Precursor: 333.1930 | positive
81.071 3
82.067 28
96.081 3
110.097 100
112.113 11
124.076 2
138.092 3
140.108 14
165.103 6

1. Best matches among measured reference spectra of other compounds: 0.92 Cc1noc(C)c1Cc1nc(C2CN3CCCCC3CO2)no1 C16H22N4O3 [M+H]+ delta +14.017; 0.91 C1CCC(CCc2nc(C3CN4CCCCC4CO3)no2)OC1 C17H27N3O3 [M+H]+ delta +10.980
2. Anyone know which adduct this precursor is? [M+H]+
3. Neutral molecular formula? C17H24N4O3
4. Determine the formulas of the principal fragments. 140.108 C8H14NO+; 138.092 C8H12NO+; 112.113 C7H14N+; 110.097 C7H12N+; 82.067 C5H8N+
5. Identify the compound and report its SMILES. Cc1noc(C)c1C(C)c1nc(C2CN3CCCCC3CO2)no1
6. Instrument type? Bruker timsTOF Pro 2
7. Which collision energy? 60 eV
8. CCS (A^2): 189.6
